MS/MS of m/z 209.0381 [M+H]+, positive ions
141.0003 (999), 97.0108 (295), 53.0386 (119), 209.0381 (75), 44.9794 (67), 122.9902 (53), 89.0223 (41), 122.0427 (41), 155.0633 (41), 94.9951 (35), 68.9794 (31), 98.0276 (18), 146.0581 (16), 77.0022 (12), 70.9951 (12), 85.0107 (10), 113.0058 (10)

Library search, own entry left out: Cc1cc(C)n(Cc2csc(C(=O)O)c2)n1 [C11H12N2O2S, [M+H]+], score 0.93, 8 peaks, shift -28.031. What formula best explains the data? C9H8N2O2S. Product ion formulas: 141.0003 C6H5O2S+, 122.9902 C6H3OS+, 97.0108 C5H5S+. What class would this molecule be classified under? Organoheterocyclic compounds > Thiophenes > Thiophene carboxylic acids and derivatives. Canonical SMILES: O=C(O)c1cc(Cn2cccn2)cs1. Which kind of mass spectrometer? Orbitrap ID-X. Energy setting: NCE 15/20/60 merged.
